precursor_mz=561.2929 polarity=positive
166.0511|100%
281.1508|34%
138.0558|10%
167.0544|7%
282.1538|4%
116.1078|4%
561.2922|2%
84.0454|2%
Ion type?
[2M+H]+
Deduce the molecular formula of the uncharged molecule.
C14H20N2O4
Precursor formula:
C28H41N4O8+
Which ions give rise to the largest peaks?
281.1508 C14H21N2O4+, 166.0511 C8H8NO3+, 138.0558 C7H8NO2+, 116.1078 C6H14NO+
Putative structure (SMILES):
Cc1cc(O)cc(=O)n1CC(=O)N1CCOCC(C)C1
Instrument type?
Bruker timsTOF Pro 2
Which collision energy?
stepped 20/40/60 eV
CCS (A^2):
226.4
